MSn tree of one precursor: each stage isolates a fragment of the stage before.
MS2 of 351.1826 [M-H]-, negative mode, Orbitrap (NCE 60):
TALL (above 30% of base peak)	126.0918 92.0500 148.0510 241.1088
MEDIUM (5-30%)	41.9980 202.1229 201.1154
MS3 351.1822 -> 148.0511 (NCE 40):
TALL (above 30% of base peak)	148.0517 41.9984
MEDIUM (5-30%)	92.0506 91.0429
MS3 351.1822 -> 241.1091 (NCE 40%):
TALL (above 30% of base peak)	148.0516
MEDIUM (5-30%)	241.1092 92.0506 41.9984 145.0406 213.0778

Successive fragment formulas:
C20H23N4O2- -(C13H17NO)-> C7H6N3O-
C20H23N4O2- -(C7H10O)-> C13H13N4O-
- Elemental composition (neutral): C20H24N4O2
- SMILES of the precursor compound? C1CCC(C(=O)Nc2cccc(C(=O)Nc3cc4n(n3)CCC4)c2)CC1
